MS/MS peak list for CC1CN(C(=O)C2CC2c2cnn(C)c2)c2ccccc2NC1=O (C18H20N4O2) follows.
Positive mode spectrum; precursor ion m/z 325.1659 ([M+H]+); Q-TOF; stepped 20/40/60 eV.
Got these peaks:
77.039 <3%>, 80.050 <10%>, 93.057 <3%>, 94.066 <14%>, 104.050 <4%>, 105.046 <5%>, 106.053 <3%>, 108.045 <4%>, 121.076 <34%>, 122.061 <3%>, 134.048 <4%>, 149.072 <100%>, 159.093 <6%>, 177.103 <9%>, 239.130 <3%>, 325.166 <11%>
